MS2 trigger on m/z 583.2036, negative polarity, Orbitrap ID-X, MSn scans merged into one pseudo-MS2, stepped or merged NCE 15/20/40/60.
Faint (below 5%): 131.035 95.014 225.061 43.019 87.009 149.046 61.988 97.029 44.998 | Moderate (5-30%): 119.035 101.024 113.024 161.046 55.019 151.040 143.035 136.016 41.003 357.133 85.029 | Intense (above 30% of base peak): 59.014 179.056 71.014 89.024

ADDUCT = [M+HCOO]-
NEUTRAL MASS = 538.2050
FORMULA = C26H34O12
FRAGMENTS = 179.056 C6H11O6-; 119.035 C4H7O4-; 89.024 C3H5O3-; 71.014 C3H3O2-; 59.014 C2H3O2-
CLASS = Lignan glycosides
SMILES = COc1cc(C2OCC(C(OC3OC(CO)C(O)C(O)C3O)c3ccc(O)c(OC)c3)C2CO)ccc1O
NAME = Tanegoside (Not validated)
